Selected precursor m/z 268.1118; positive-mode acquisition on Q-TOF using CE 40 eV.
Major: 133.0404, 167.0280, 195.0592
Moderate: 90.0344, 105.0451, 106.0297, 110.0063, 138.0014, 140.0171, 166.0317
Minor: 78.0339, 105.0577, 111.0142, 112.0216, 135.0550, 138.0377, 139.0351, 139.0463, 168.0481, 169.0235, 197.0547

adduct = [M+H]+
formula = C12H17N3O2S
smiles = CCSc1ccc(C(=O)NCC(=O)N(C)C)cn1
name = 2-{[6-(ethylsulfanyl)pyridin-3-yl]formamido}-N,N-dimethylacetamide
